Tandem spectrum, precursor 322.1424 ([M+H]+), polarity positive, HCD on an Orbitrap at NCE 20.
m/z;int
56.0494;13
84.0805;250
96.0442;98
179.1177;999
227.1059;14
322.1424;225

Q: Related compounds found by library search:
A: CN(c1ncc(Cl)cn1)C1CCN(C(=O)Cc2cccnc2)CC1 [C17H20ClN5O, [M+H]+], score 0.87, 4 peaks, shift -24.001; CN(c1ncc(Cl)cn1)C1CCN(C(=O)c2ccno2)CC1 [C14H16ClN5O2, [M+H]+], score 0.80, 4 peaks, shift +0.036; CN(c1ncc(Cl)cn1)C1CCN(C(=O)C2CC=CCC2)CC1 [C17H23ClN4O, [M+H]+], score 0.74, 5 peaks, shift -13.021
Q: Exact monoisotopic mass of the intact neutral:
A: 321.1356
Q: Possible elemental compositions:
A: C15H20ClN5O (-1.6 ppm), C10H17F2N7O3 (-3.0 ppm), C12H20F5NO3 (-3.8 ppm), C11H21FN5O3P (-4.6 ppm); 22 CHNOPSFCl formulas within 5 ppm
Q: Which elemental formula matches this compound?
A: C15H20ClN5O
